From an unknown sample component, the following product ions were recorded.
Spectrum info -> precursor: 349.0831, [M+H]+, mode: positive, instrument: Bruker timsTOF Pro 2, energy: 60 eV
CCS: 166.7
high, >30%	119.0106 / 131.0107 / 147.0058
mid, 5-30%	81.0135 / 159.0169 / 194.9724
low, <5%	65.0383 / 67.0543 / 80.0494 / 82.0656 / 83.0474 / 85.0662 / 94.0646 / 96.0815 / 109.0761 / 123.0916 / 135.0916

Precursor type [M+H]+; M(neutral) = 349.0831 - 1.0073 = 348.0758 Da.
At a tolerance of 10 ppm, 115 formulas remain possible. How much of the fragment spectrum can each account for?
C14H15F3N2O3S +0.8 ppm, 100%
C12H12N8O3S +1.5 ppm, 100%
C13H14F2N2O7 -3.1 ppm, 100%
Spectrum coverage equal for C14H15F3N2O3S and C12H12N8O3S. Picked C14H15F3N2O3S, +0.8 ppm, RDBE 7.
Given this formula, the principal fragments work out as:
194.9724 C6H2F3O2S+, loss of C8H14N2O
131.0107 C6H2F3+, loss of C8H14N2O3S
123.0916 C7H11N2+, loss of C7H5F3O3S
109.0761 C6H9N2+, loss of C8H7F3O3S
82.0656 C5H8N+, loss of C9H8F3NO3S
Product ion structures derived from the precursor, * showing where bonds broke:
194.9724 *S(=O)(=O)c1cc(F)c(F)cc1F
131.0107 *c1cc(F)c(F)cc1F
Correct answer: Fc1cc(S(=O)(=O)N(CCC#N)CC2CCOC2)c(F)cc1F with formula C14H15F3N2O3S
Isomers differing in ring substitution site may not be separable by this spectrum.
